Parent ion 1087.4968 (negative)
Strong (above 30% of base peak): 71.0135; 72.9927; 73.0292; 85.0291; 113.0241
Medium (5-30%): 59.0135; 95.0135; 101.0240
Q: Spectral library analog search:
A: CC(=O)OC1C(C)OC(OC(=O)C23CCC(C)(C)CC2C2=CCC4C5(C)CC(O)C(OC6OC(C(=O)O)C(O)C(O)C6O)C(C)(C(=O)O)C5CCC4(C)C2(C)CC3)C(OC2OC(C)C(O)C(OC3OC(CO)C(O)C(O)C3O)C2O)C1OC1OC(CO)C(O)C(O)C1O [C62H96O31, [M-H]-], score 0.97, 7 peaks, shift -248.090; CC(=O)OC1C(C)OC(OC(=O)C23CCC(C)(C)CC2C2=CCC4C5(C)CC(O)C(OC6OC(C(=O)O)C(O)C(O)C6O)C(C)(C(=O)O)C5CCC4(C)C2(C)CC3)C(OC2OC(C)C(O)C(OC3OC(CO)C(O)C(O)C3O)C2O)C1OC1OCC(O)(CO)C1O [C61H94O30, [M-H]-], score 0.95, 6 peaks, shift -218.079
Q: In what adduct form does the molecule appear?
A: [M-H]-
Q: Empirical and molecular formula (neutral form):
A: C52H80O24
Q: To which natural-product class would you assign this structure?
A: Terpenoids / Triterpenoids
Q: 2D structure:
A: CC1OC(OC2C(OC(=O)C34CCC(C)(C)CC3C3=CCC5C6(C)CC(O)C(OC7OC(C(=O)O)C(O)C(O)C7O)C(C)(C(=O)O)C6CCC5(C)C3(C)CC4)OCC(O)C2O)C(O)C(O)C1OC1OCC(O)C(O)C1O
Q: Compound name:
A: 3-GluA-28-Xyl(1-4)Rha(1-2)Ara Medicagenic acid (NMR)
Q: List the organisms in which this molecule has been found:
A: Medicago truncatula, Medicago sativa, Medicago citrina
Q: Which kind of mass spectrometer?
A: Orbitrap ID-X
Q: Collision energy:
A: NCE 60%
